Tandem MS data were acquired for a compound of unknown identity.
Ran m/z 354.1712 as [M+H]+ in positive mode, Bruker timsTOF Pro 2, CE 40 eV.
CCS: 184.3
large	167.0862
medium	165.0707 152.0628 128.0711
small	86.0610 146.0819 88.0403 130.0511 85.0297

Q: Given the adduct [M+H]+, what is the neutral mass? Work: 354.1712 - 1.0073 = 353.1639 Da.
Q: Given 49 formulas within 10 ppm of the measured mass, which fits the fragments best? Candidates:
C12H25FN5O4P +3.1 ppm, 88%
C12H28N5O3PS -3.2 ppm, 88%
C21H23NO4 +3.4 ppm, 93%
C15H24N5O3P +6.4 ppm, 87%
C14H20FN7O3 +7.8 ppm, 87%
The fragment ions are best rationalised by C21H23NO4 (delta +3.4 ppm, RDBE 11).
Formulas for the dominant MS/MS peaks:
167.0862 C13H11+, loss of C8H13NO4
165.0707 C13H9+, loss of C8H15NO4
146.0819 C6H12NO3+, loss of C15H12O
128.0711 C6H10NO2+, loss of C15H14O2
86.0610 C4H8NO+, loss of C17H16O3
Formula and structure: C21H23NO4; O=C(O)CC1CN(C(=O)CC(c2ccccc2)c2ccccc2)CCO1
